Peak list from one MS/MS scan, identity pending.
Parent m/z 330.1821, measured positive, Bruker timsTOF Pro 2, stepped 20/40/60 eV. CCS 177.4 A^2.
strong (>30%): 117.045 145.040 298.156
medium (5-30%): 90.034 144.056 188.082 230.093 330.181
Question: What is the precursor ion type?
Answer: [M+H]+
Question: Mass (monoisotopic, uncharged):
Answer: 329.1739
Question: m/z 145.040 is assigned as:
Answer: C8H5N2O+
Question: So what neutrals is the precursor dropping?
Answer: CH4O (methanol) to 298.156
Question: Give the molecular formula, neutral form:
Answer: C18H23N3O3
Question: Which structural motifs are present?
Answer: amide; methoxy; benzene ring; morpholine; imidazole
Question: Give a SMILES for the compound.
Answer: COC1CCCC1C1COCCN1C(=O)c1cccc2[nH]cnc12
